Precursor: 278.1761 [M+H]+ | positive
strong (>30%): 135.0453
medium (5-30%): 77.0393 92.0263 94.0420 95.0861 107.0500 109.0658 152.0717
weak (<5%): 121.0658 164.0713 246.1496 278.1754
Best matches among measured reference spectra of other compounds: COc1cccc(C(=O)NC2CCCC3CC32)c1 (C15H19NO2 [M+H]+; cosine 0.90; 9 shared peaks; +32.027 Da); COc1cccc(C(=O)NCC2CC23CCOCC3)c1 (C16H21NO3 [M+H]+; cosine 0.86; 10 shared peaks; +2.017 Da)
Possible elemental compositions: C16H23NO3 (+3.7 ppm), C10H24N5O2P (+7.4 ppm), C11H21F2N5O (-9.4 ppm); 10 CHNOPSFCl formulas within 10 ppm
Suggest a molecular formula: C16H23NO3
If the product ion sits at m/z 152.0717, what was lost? C8H14O
Annotated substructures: amide, methoxy, benzene ring
What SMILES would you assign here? C(CNC(=O)c1cccc(OC)c1)C1(COC)CCC1
Annotated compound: 3-methoxy-N-{2-[1-(methoxymethyl)cyclobutyl]ethyl}benzamide
Which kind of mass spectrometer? Bruker timsTOF Pro 2
Collision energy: stepped 20/40/60 eV
CCS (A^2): 166.9
